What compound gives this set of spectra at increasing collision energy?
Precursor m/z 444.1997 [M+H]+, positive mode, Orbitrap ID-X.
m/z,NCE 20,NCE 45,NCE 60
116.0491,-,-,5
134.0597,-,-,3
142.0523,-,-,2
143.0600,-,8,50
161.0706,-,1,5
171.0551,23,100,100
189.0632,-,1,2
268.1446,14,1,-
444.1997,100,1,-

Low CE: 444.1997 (C23H25F3N5O+) most intense. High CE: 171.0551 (C10H7N2O+) most intense.
So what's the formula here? C23H24F3N5O. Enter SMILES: FC(F)(F)c1ccnc(N(C)CC2CCN(C(=O)c3cccc(-n4cccn4)c3)CC2)c1.
